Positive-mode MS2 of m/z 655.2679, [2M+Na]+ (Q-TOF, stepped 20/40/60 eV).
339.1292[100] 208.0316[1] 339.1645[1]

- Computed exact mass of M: 316.1399
- what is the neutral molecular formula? C15H19F3N2O2
